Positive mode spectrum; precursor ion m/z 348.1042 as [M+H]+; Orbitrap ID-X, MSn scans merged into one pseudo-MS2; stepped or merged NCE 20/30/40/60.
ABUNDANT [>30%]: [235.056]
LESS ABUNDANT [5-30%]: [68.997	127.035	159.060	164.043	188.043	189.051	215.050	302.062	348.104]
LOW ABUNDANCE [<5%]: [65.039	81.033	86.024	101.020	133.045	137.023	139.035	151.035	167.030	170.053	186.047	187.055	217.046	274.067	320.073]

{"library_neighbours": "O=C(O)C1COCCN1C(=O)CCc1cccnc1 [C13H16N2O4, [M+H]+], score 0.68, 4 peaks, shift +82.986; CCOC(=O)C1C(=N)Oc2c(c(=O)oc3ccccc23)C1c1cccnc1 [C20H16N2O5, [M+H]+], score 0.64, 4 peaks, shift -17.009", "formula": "C18H15F2NO4", "precursor_ion": "C18H16F2NO4+", "class": "Phenylpropanoids and polyketides > Neoflavonoids", "smiles": "CCOC(=O)C1=C(N)Oc2cc(O)ccc2C1c1ccc(F)cc1F"}
